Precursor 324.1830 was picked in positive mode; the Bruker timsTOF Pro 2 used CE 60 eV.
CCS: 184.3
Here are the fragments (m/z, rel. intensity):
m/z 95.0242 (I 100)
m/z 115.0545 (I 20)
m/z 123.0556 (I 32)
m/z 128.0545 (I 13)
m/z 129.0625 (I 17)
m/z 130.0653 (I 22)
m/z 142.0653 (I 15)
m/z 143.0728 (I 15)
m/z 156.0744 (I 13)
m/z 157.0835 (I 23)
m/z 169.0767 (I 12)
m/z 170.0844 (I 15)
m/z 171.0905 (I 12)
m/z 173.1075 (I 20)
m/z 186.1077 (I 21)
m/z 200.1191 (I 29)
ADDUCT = [M+H]+
NEUTRAL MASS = 323.1746
PRECURSOR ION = C18H22N5O+
FRAGMENTS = 200.1191 C12H14N3+, 123.0556 C6H7N2O+, 95.0242 C4H3N2O+
FORMULA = C18H21N5O
RDBE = 11
GROUPS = amide, aniline nitrogen, benzene ring, pyridine, pyrazole
SMILES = CCn1cc(C(=O)NCc2cc(N(C)C)nc3ccccc23)cn1
